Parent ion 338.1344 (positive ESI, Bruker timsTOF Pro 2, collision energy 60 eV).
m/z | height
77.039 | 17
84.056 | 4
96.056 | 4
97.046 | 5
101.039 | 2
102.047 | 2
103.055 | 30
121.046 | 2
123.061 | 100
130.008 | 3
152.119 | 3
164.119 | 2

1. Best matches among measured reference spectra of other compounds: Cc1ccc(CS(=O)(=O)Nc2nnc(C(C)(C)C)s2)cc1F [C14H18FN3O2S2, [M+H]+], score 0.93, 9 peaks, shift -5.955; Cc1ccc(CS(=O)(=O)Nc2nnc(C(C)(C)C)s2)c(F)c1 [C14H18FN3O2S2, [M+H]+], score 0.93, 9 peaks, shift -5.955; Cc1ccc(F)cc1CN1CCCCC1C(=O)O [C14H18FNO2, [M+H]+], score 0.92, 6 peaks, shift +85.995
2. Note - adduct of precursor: [M+H]+
3. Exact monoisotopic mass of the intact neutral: 337.1260
4. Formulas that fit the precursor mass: C24H16FN (+1.3 ppm), C16H20FN3O2S (+3.3 ppm), C21H20FNS (-8.7 ppm); 58 CHNOPSFCl formulas within 10 ppm
5. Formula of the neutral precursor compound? C16H20FN3O2S
6. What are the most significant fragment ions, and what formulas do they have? 123.061 C8H8F+, 97.046 C6H6F+, 84.056 C3H6N3+
7. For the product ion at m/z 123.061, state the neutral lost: C8H13N3O2S
8. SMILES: Cc1ccc(CS(=O)(=O)Nc2cc(C3CCCC3)[nH]n2)c(F)c1
9. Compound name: N-(5-cyclopentyl-1H-pyrazol-3-yl)-1-(2-fluoro-4-methylphenyl)methanesulfonamide
